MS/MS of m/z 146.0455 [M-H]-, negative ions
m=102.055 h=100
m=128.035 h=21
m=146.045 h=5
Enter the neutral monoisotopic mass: 147.0532. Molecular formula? C5H9NO4. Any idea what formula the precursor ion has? C5H8NO4-. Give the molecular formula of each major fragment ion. 128.035 C5H6NO3-, 102.055 C4H8NO2-. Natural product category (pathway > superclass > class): Amino acids and Peptides / Small peptides / Aminoacids. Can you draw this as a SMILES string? NC(CCC(=O)O)C(=O)O. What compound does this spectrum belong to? L-glutamic acid. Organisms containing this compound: Caenorhabditis elegans, Pisum sativum, Escherichia coli and 22 more. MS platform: Orbitrap ID-X. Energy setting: 30% (normalized).
